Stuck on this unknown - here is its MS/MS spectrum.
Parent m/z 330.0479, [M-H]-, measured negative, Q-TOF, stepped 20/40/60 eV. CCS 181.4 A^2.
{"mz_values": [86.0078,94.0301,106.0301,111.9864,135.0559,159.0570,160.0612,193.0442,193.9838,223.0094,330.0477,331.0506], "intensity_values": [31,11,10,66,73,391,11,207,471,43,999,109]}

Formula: C16H14ClN3OS
Smiles: c1(-c2ncc(CNC(=O)CC3(C#N)CC3)s2)ccc(Cl)cc1
